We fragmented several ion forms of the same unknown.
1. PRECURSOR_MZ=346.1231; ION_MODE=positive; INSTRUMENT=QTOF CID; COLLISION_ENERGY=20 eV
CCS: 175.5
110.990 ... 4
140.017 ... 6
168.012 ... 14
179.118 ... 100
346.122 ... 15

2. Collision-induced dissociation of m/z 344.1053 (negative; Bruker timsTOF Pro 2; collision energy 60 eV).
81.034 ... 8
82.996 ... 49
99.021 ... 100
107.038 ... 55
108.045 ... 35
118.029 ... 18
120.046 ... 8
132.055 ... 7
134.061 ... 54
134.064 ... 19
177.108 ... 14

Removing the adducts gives 345.1158 from 346.1231 as [M+H]+, 345.1126 from 344.1053 as [M-H]-.
{"formula": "C17H19N3O3S", "fragments": "from the [M+H]+ precursor, 179.118 C10H15N2O+, 168.012 C7H6NO2S+, 140.017 C6H6NOS+, 110.990 C5H3OS+", "smiles": "O=C(NCC(=O)N1CCN(c2ccccc2O)CC1)c1cccs1"}
